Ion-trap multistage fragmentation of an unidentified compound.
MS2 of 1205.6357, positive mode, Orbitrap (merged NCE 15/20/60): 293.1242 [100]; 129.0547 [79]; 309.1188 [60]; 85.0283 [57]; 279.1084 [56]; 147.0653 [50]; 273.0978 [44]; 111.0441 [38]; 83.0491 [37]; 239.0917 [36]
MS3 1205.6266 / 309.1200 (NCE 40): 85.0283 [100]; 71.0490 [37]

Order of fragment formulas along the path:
C59H97O25+, minus C47H76O16 gives C12H21O9+
- Which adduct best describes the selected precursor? [M+H]+
- Molecular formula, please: C59H96O25
- So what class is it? Lipids and lipid-like molecules / Prenol lipids
- Write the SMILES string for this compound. C=C(C)C1CCC2(C(=O)OC3OC(COC4OC(CO)C(OC5OC(C)C(O)C(O)C5O)C(O)C4O)C(O)C(O)C3O)CCC3(C)C(CCC4C5(C)CCC(OC6OCC(O)C(O)C6OC6OC(C)C(O)C(O)C6O)C(C)(C)C5CCC43C)C12
- What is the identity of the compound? Cussosaponin C
- Natural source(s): Pulsatilla chinensis, Neocussonia longipedicellata, Pulsatilla cernua
